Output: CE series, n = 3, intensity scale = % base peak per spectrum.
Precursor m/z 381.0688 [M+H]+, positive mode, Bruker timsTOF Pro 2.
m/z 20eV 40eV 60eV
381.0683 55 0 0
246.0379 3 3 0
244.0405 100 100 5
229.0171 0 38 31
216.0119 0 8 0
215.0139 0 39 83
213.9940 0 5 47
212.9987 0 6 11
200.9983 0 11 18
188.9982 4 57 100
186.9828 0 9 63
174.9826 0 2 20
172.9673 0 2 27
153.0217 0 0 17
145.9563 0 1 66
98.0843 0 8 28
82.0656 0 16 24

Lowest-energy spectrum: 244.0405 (C10H12Cl2N3+) on top. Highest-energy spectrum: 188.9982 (C7H7Cl2N2+) on top.
{"formula": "C17H15Cl2FN4O", "smiles": "Fc1ccc2oc(CN3CCN(c4ncc(Cl)cc4Cl)CC3)nc2c1"}
